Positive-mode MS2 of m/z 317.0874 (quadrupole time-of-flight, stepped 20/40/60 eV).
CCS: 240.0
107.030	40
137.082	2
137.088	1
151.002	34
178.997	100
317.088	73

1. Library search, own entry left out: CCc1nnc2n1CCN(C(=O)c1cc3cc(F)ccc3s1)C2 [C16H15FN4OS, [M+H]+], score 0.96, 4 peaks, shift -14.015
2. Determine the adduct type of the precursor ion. [M+H]+
3. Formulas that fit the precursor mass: C15H13FN4OS (+2.3 ppm), C11H13FN4O6 (-5.7 ppm), C8H18FN4O4PS (+9.8 ppm); 66 CHNOPSFCl formulas within 10 ppm
4. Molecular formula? C15H13FN4OS
5. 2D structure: Cc1nnc2n1CCN(C(=O)c1cc3cc(F)ccc3s1)C2
6. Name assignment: 7-(5-fluoro-1-benzothiophene-2-carbonyl)-3-methyl-5H,6H,7H,8H-[1,2,4]triazolo[4,3-a]pyrazine
